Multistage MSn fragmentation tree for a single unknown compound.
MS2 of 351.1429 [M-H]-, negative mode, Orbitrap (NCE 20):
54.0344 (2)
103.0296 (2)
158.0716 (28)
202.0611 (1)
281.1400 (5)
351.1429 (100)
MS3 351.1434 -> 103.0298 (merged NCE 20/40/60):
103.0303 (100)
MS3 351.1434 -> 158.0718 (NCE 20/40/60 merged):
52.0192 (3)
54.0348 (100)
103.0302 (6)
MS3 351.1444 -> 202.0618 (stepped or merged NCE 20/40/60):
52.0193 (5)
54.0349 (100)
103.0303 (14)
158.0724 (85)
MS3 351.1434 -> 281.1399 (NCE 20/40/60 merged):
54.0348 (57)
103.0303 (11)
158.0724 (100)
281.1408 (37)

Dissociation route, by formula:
C17H18F3N4O- -(C8H10F3NO)-> C9H8N3-
C17H18F3N4O- -(CHF3)-> C16H17N4O-
FORMULA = C17H19F3N4O
SMILES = Cn1nc(-c2cccnc2)cc1C(=O)NC1(C(F)(F)F)CCCCC1
